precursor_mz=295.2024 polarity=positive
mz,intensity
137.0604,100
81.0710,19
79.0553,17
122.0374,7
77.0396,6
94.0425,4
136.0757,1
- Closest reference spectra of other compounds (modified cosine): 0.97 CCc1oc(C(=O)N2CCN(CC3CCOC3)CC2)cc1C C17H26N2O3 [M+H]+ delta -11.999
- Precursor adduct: [M+H]+
- Formula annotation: C16H26N2O3
- Which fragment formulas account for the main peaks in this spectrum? 137.0604 C8H9O2+, 122.0374 C7H6O2+, 94.0425 C6H6O+, 81.0710 C6H9+, 79.0553 C6H7+, 77.0396 C6H5+
- Output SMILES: CCc1oc(C(=O)N2CC(C)N(CCO)C(C)C2)cc1C
- Proper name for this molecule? 2-[(2R,6S)-4-(5-ethyl-4-methylfuran-2-carbonyl)-2,6-dimethylpiperazin-1-yl]ethan-1-ol
- Instrument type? Bruker timsTOF Pro 2
- Energy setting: 60 eV
- CCS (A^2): 175.3
